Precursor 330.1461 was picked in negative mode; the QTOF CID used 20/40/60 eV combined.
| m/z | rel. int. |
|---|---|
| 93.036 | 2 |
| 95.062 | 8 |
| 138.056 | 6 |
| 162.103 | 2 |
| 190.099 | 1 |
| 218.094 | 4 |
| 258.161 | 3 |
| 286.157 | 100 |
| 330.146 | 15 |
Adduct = [M-H]-
Candidate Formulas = C17H21N3O4 (+0.5 ppm), C14H25ClF3NO2 (+2.4 ppm), C20H20F3N (-4.3 ppm), C14H28ClF2NOS (-4.4 ppm), C12H21F4N3O3 (+4.4 ppm); 44 CHNOPSFCl formulas within 10 ppm
Formula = C17H21N3O4
Neutral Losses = CO2 (carbon dioxide) to 286.157
Name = 5-[2-(1,5-dimethyl-1H-pyrazol-4-yl)pyrrolidine-1-carbonyl]-2-ethylfuran-3-carboxylic acid
Smiles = CCc1oc(C(=O)N2CCCC2c2cnn(C)c2C)cc1C(=O)O
